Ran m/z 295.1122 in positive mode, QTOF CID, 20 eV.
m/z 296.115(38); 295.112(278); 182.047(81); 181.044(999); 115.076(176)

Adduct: [M+H]+
Neutral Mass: 294.1038
Formula: C14H18N2O3S
Fragments: 181.044 C8H9N2OS+, 115.076 C6H11O2+
Smiles: COc1ccc2nc(SCCC3OCCCO3)[nH]c2c1
